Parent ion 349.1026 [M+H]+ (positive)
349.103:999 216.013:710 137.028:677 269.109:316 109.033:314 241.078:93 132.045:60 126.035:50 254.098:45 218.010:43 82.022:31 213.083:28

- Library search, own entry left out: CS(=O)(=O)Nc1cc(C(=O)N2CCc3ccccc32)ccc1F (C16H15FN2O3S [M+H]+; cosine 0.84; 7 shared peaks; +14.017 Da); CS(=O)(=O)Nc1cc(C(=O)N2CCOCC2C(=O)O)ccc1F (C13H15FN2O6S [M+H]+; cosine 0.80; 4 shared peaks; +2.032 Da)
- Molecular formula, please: C17H17FN2O3S
- Ion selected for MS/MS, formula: C17H18FN2O3S+
- Hydrogen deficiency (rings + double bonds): 10
- Proposed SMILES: O=S(C)(=O)Nc1cc(C(=O)N2CCCc3ccccc32)ccc1F
- MS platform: Bruker timsTOF Pro 2
- Which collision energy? stepped 20/40/60 eV
- Collision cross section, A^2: 175.1
